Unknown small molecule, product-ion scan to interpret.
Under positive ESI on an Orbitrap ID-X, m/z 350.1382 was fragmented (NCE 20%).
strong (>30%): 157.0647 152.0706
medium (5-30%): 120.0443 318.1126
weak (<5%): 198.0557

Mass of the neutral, [M+H]+ basis: 350.1382 - 1.0073 = 349.1309 Da
With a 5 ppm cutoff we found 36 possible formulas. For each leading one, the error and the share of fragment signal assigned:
C16H20ClN5O2 +1.1 ppm, 94%
C21H19NO4 -1.4 ppm, 99%
C14H19N7O2S -3.4 ppm, 100%
Fragment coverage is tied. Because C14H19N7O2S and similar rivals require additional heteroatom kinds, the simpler C21H19NO4 is chosen (-1.4 ppm; RDBE 13).
The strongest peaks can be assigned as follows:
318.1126 C20H16NO3+, loss of methanol (CH4O)
157.0647 C11H9O+, loss of C10H11NO3
152.0706 C8H10NO2+, loss of C13H10O2
120.0443 C7H6NO+, loss of C14H14O3
Pieces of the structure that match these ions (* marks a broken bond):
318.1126 *C(=O)c1ccccc1NC(=O)CCc1ccc(-c2ccccc2)o1
157.0647 *Cc1ccc(-c2ccccc2)o1
152.0706 *Nc1ccccc1C(=O)OC
It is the C21H19NO4 compound drawn as COC(=O)c1ccccc1NC(=O)CCc1ccc(-c2ccccc2)o1.
